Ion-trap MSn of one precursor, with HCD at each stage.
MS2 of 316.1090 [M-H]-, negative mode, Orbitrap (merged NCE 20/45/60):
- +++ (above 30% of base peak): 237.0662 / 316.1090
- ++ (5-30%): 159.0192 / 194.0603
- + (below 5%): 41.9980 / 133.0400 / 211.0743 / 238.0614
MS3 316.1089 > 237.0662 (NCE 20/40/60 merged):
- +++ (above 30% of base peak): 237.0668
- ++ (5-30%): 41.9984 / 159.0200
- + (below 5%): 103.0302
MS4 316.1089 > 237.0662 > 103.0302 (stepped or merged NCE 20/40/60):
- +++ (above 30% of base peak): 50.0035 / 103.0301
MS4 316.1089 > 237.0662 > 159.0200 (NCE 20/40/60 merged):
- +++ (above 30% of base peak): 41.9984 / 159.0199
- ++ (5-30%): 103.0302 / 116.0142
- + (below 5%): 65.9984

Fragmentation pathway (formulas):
C19H14N3O2- -(C5H5N)-> C14H9N2O2- -(C8H6O2)-> C6H3N2-
C19H14N3O2- -(C5H5N)-> C14H9N2O2- -(C6H6)-> C8H3N2O2-
Question: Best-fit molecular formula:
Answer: C19H15N3O2
Question: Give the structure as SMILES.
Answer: O=C(Nc1ccc(NC(=O)c2cccnc2)cc1)c1ccccc1
